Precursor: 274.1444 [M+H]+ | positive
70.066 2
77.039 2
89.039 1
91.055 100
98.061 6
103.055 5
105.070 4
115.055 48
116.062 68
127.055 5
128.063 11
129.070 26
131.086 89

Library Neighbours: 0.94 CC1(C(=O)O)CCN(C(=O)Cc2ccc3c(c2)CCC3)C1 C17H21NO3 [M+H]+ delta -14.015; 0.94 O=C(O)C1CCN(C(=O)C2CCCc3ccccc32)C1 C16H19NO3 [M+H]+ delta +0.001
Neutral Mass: 273.1365
Formula: C16H19NO3
Rdbe: 8
Smiles: O=C(O)C1CCN(C(=O)Cc2ccc3c(c2)CCC3)C1
Instrument: Bruker timsTOF Pro 2
Collision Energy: 60 eV
Ccs: 166.2
